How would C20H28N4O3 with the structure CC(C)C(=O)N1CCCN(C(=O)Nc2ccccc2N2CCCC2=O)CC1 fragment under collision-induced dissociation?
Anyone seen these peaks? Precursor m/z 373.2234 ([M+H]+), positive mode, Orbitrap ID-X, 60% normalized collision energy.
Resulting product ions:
m/z, Intensität, Zuordnung
101.107, 545, C5H13N2+
119.060, 165, C7H7N2+
127.086, 117, C6H11N2O+
128.107, 160, C7H14NO+
135.055, 174, C7H7N2O+
147.055, 999, C8H7N2O+
159.092, 164, C10H11N2+
175.087, 346, C10H11N2O+
